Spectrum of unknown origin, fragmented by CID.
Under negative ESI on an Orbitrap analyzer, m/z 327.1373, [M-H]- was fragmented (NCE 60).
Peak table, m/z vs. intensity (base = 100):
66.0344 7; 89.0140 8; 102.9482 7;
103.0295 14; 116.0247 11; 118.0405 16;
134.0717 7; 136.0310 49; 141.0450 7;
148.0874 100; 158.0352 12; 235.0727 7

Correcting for [M-H]-, the parent compound comes out at 327.1373 + 1.0073 = 328.1446 Da.
Accurate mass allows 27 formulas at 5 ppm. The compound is C16H17FN6O (-0.6 ppm, 11 rings plus double bonds).
Assign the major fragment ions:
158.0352 C8H4N3O-, loss of C8H12FN3
148.0874 C8H10N3-, loss of C8H6FN3O
136.0310 C6H3FN3-, loss of C10H13N3O
118.0405 C6H4N3-, loss of C10H12FN3O
103.0295 C6H3N2-, loss of C10H13FN4O
Each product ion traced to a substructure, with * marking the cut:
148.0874 *CCC(*)c1nc(C2CC2)n[nH]1
136.0310 *Nc1ncc(C#N)cc1F
118.0405 *Nc1ncc(C#N)cc1*
103.0295 *c1cc(C#N)cnc1*
ID: N#Cc1cnc(NCC2CCC(c3nc(C4CC4)n[nH]3)O2)c(F)c1  FORMULA: C16H17FN6O
